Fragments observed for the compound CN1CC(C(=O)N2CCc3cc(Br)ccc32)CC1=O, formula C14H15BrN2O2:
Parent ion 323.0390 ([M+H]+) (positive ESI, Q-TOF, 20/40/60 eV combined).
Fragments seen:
[70.066;13 (C4H8N+) / 98.060;98 (C5H8NO+) / 117.057;18 (C8H7N+) / 118.066;18 (C8H8N+) / 119.073;49 (C8H9N+) / 126.055;22 (C6H8NO2+) / 145.053;15 (C9H7NO+) / 172.077;5 (C11H10NO+) / 173.084;12 (C11H11NO+) / 195.976;4 (C8H7BrN+) / 197.992;68 (C8H9BrN+) / 223.973;3 (C9H7BrNO+) / 225.969;5 / 252.001;12 (C11H11BrNO+) / 279.997;84 (C12H11BrNO2+) / 323.039;100 (C14H16BrN2O2+)]
